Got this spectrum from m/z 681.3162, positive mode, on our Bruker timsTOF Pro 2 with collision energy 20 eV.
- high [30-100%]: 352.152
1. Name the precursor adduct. [2M+Na]+
2. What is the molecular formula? C19H23NO4
3. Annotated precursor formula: C38H46N2NaO8+
